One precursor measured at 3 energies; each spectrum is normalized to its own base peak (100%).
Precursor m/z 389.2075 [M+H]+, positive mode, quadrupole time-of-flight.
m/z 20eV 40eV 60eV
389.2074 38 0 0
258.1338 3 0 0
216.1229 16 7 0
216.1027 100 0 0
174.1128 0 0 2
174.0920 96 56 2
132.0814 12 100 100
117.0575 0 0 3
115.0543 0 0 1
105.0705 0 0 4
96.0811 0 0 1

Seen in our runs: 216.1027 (C13H14NO2+) tops the low-energy scan, 132.0814 (C9H10N+) tops the high-energy scan.
Question: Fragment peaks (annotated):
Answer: 216.1229 C10H18NO4+, 216.1027 C13H14NO2+, 174.0920 C11H12NO+, 132.0814 C9H10N+
Question: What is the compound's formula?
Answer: C21H28N2O5
Question: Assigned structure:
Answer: COC(C(=O)O)C1CCN(C(=O)CC2c3ccccc3CCN2C(C)=O)CC1
